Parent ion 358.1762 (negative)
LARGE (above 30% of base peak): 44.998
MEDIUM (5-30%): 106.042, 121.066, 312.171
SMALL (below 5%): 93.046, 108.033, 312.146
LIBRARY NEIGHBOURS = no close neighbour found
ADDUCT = [M+HCOO]-
NEUTRAL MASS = 313.1790
FORMULA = C18H23N3O2
NEUTRAL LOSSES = CH2O2 (formic acid from the adduct) to 312.171
GROUPS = amide; methoxy; benzene ring; pyrazole
SMILES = C1CCC(n2ncc(NC(=O)Cc3cccc(OC)c3)c2C)C1
INSTRUMENT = Orbitrap ID-X, MSn scans merged into one pseudo-MS2
COLLISION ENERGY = merged NCE 15/20/40/60
